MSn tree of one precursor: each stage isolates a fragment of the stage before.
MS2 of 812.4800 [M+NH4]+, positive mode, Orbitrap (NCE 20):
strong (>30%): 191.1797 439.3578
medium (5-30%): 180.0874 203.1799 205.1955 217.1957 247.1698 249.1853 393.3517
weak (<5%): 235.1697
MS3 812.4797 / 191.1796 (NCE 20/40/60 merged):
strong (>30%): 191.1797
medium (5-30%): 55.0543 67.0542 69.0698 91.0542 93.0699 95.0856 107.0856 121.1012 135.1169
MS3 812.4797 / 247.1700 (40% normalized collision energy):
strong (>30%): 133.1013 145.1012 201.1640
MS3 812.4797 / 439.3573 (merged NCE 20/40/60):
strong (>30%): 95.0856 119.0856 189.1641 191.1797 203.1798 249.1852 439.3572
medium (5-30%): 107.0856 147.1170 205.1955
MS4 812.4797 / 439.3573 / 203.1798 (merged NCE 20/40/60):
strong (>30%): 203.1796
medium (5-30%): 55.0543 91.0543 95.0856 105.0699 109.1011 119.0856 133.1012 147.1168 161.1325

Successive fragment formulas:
C42H70NO14+, minus C28H47NO14 gives C14H23+
C42H70NO14+, minus C26H47NO12 gives C16H23O2+
C42H70NO14+, minus C12H23NO12 gives C30H47O2+, minus C15H24O2 gives C15H23+
formula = C42H66O14
class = Terpene glycosides
np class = Terpenoids > Triterpenoids > Oleanane triterpenoids
smiles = CC1(C)CCC2(C(=O)OC3OC(CO)C(O)C(O)C3O)CCC3(C)C(=CCC4C5(C)CCC(OC6OC(C(=O)O)C(O)C(O)C6O)C(C)(C)C5CCC43C)C2C1
name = Wedelin
